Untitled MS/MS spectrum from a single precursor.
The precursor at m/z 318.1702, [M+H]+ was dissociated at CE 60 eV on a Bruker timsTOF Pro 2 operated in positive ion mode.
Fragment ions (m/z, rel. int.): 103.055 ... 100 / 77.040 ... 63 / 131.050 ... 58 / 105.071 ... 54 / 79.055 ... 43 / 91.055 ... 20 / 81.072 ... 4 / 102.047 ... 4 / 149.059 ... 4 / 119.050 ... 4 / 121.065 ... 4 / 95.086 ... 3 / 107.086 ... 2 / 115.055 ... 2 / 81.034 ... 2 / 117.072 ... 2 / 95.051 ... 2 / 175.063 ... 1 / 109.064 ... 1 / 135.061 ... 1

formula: C18H23NO4
smiles: O=C(O)c1ccc(CCNC(=O)C2CC2C2CCOCC2)cc1
